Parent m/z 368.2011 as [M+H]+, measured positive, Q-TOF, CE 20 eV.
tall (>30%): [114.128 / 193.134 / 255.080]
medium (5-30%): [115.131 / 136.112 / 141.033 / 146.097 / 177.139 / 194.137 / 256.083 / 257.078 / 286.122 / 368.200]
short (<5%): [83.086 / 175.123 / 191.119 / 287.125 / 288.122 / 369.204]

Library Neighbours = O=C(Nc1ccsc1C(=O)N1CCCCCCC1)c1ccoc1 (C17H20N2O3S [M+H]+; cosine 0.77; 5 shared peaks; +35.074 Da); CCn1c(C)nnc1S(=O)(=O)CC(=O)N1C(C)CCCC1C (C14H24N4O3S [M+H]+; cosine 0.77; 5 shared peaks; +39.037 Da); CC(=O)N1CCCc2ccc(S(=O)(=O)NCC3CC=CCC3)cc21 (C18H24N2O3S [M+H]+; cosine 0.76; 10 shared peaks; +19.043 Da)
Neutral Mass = 367.1930
Formula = C18H29N3O3S
Fragments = 286.122 C12H20N3O3S+, 255.080 C11H15N2O3S+, 193.134 C11H17N2O+, 191.119 C11H15N2O+, 146.097 C10H12N+, 141.033 C10H5O+, 136.112 C9H14N+, 114.128 C7H16N+
Smiles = c1(C)cc(C)cc(C)c1NC(=O)CNS(=O)(=O)N(C)C1CCCCC1
